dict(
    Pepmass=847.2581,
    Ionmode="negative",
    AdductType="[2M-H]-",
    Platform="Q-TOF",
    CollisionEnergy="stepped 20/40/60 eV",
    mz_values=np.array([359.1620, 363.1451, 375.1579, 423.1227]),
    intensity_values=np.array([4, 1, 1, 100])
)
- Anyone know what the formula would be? C20H20N6O3S
- Formula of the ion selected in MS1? C40H39N12O6S2-
